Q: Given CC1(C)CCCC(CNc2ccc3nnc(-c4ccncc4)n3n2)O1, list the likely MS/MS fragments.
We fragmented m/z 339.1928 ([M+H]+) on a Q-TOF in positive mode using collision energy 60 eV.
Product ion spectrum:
peak_mz = [79.042, 91.042, 105.045, 116.050, 120.056, 142.052, 143.061, 168.057, 169.064, 185.073, 197.079, 198.078, 212.081, 225.089, 251.105, 253.121]
intensity = [36, 70, 100, 8, 11, 7, 17, 9, 77, 8, 10, 61, 84, 64, 11, 12]
annotation = ["C5H5N+", "", "", "", "", "", "", "", "", "", "", "C10H8N5+", "", "C11H9N6+", "C13H11N6+", "C13H13N6+"]
Ion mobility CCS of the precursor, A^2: 191.7
